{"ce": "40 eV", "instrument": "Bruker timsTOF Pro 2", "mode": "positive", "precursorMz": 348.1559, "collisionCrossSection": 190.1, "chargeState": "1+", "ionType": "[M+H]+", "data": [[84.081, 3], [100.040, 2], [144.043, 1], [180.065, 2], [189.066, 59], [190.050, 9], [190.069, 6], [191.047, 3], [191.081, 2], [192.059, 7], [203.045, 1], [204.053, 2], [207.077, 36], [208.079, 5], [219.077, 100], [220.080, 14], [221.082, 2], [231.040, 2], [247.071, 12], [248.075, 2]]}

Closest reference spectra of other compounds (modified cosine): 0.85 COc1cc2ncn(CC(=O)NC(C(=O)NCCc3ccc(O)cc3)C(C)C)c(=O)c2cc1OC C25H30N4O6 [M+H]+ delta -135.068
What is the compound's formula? C17H21N3O5
Which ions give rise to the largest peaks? 247.071 C12H11N2O4+; 219.077 C11H11N2O3+; 207.077 C10H11N2O3+; 190.050 C10H8NO3+; 189.066 C10H9N2O2+
What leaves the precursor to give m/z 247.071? C5H11NO
Moieties: amide, methoxy, benzene ring, pyrimidine
Identify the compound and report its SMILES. COc1cc2ncn(CC(=O)NCC3CCCO3)c(=O)c2cc1OC
